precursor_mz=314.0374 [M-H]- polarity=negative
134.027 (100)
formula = C12H14ClN3O3S
fragments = 134.027 C4H8NO2S-
smiles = CCS(=O)(=O)NC(C)c1nc(-c2cccc(Cl)c2)no1
instrument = Bruker timsTOF Pro 2
collision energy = 20 eV
ccs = 265.2
